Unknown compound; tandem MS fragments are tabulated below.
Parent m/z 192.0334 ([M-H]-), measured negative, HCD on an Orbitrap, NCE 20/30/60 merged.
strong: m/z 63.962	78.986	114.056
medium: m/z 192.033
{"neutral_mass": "193.0409", "fragments": "114.056 C5H8NO2-; 78.986 CH3O2S-; 63.962 O2S-", "formula": "C6H11NO4S", "rdbe": "2", "smiles": "CS(=O)(=O)N1CCCC1C(=O)O"}
